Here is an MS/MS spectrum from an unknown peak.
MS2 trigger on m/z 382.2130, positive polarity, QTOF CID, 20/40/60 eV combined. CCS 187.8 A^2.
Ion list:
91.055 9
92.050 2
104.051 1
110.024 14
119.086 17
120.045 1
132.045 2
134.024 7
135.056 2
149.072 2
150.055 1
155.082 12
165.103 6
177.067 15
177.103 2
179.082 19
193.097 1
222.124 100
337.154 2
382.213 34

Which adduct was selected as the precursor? [M+H]+. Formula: C22H27N3O3. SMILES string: CN(C)C(=O)c1ncoc1C1C2CC1N(C(=O)CC(C)(C)c1ccccc1)C2.
